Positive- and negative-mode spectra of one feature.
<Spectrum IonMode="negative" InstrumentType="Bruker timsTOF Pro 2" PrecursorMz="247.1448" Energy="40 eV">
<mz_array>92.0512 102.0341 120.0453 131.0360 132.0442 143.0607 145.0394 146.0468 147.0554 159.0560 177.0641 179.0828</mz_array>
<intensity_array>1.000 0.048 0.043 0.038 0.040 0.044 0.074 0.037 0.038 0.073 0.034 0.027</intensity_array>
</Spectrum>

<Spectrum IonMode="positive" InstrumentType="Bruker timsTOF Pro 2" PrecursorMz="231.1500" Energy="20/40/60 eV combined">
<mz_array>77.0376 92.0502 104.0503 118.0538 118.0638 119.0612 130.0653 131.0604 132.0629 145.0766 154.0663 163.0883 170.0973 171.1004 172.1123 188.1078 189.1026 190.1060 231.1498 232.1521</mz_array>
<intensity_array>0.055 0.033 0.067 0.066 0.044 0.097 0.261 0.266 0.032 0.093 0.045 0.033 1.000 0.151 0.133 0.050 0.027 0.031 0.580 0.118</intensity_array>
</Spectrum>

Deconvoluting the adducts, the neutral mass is 248.1521 from 247.1448 as [M-H]-; 248.1533 from 231.1500 as [M+H-H2O]+.
FORMULA	C14H20N2O2
FRAGMENTS	from the [M+H-H2O]+ precursor, 172.1123 C12H14N+, 170.0973 C12H12N+, 131.0604 C8H7N2+, 130.0653 C9H8N+, 119.0612 C7H7N2+
SMILES	C=CCCCNc1ccccc1C(=O)NCCO
